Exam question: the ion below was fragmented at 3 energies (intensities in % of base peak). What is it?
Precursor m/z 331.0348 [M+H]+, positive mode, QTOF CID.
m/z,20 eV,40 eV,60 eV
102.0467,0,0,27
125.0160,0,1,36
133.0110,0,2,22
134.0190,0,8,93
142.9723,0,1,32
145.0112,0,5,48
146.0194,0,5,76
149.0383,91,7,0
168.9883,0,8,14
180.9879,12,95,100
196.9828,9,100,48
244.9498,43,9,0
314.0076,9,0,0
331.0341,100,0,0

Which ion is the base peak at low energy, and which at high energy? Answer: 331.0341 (C13H16ClN2O2S2+) and 180.9879 (C9H6ClS+), respectively.
{"formula": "C13H15ClN2O2S2", "smiles": "Cc1sc2ccc(Cl)cc2c1S(=O)(=O)N1CCC(N)C1"}
